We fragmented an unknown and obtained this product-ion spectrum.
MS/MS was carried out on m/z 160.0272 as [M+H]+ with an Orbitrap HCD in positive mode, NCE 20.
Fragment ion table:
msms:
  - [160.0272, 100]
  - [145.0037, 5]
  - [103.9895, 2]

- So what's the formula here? C5H6ClN3O
- Annotated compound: 6-Chloro-4-methoxypyridazin-3-amine
- Tentative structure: COc1cc(Cl)nnc1N
